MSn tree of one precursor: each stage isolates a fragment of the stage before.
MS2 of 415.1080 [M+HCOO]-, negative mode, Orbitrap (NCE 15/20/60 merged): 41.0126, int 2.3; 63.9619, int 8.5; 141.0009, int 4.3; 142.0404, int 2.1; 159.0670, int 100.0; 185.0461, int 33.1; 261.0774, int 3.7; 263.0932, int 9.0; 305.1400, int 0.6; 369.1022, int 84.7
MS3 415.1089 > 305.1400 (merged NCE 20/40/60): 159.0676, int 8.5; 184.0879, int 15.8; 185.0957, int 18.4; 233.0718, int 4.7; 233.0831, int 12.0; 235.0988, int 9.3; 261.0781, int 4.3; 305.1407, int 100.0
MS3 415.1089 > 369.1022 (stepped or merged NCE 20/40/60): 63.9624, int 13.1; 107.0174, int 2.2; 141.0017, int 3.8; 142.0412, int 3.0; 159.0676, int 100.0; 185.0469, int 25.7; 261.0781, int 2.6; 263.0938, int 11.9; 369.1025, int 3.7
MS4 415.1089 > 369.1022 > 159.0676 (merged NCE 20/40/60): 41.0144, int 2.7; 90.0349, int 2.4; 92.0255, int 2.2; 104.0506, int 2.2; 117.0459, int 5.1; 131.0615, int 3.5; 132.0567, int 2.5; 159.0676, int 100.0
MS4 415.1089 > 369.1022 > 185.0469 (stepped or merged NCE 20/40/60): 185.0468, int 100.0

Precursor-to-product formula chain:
C19H19N4O5S- -(CH2O2)-> C18H17N4O3S- -(C10H10O3S)-> C8H7N4-
C19H19N4O5S- -(CH2O2)-> C18H17N4O3S- -(C9H12O2S)-> C9H5N4O-
Determine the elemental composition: C18H18N4O3S
2D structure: N(C(=O)c1ccccc1S(=O)(=O)C(C)C)c1cccc(-c2ncn[nH]2)c1
